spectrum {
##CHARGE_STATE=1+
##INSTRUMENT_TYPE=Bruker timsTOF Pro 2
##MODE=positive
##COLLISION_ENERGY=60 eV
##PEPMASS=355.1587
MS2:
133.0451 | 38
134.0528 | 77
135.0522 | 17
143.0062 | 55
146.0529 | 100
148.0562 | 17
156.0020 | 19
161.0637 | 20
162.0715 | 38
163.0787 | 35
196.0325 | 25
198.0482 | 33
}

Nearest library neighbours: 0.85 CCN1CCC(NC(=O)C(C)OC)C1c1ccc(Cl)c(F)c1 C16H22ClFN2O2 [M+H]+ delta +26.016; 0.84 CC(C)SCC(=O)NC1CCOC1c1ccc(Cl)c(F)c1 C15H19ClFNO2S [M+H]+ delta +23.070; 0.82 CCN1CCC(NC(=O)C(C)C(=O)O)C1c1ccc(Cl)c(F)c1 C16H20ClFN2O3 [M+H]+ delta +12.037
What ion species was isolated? [M+H]+
Formulas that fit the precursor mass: C19H28ClO2P (-0.3 ppm), C18H24ClFN2O2 (+1.1 ppm), C12H24F5N2O2P (+5.3 ppm), C16H23ClF4N2 (+8.0 ppm); 63 CHNOPSFCl formulas within 10 ppm
So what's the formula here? C18H24ClFN2O2
Substructures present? carboxylic acid, secondary amine, tertiary amine, benzene ring, pyrrolidine, aryl fluoride, aryl chloride
Deduced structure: CC(C)N1CCC(NC(C(=O)O)C2CC2)C1c1ccc(Cl)c(F)c1
